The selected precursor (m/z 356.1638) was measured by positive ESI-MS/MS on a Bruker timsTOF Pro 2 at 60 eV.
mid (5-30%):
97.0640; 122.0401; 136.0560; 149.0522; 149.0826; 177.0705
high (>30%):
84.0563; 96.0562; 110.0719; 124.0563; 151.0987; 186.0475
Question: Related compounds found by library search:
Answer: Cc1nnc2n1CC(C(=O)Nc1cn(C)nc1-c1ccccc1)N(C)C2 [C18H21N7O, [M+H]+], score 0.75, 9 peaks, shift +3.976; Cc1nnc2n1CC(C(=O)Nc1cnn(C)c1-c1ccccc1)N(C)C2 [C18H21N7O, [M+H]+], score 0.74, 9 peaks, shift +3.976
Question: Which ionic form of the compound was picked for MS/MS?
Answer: [M+H]+
Question: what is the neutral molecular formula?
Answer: C17H18FN7O
Question: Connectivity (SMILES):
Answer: Cc1nnc2n1CC(C(=O)Nc1c[nH]nc1-c1ccccc1F)N(C)C2
